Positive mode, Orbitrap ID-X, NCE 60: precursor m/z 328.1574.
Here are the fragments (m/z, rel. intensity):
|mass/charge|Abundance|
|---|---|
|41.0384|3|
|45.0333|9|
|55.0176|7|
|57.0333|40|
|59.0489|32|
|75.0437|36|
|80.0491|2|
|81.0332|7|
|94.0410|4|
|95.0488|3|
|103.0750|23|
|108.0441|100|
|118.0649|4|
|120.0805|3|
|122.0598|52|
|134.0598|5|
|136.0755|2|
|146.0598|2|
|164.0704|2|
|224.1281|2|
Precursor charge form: [M]+. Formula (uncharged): C16H26NO4S+. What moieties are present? amide, alcohol, benzene ring. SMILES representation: CCOCC(O)COc1ccc(NC(=O)CC[S+](C)C)cc1. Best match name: Suplatast.
